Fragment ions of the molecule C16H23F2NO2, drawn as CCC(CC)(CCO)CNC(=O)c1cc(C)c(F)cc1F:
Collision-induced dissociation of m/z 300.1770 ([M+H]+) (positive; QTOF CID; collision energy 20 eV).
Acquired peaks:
- DOMINANT [30-100%]: 155.0308 [C8H5F2O+] 282.1668 [C16H22F2NO+] 300.1777 [C16H24F2NO2+]
- INTERMEDIATE [5-30%]: 184.0575 [C9H8F2NO+] 172.0575 [C8H8F2NO+]
- MINOR [0-5%]: 128.1437 [C8H18N+] 254.1359 [C14H18F2NO+] 69.0703 [C5H9+] 111.1169 [C8H15+]
